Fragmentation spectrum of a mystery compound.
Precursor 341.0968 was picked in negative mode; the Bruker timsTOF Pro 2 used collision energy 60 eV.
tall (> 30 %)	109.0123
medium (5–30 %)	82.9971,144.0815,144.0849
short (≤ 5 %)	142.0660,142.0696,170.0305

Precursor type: [M-H]-. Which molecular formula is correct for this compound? C18H18N2O3S. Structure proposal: Cc1cccc2c(CC(=O)NC(CC(=O)O)c3cccs3)c[nH]c12. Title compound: 3-[2-(7-methyl-1H-indol-3-yl)acetamido]-3-(thiophen-2-yl)propanoic acid.
